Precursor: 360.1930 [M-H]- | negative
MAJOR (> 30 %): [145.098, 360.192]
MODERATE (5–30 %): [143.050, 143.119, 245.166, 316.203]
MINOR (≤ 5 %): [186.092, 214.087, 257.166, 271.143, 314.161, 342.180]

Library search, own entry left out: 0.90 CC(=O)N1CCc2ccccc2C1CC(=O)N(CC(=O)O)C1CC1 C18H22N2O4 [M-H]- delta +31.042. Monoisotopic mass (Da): 361.2002. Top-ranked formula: C19H27N3O4. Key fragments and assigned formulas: 316.203 C18H26N3O2-, 245.166 C15H21N2O-, 145.098 C6H13N2O2-, 143.119 C7H15N2O-, 143.050 C10H7O-. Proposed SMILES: CC(=O)N1CCc2ccccc2C1CC(=O)N(CCN(C)C)CC(=O)O. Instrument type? Bruker timsTOF Pro 2. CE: 20 eV. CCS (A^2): 190.0.
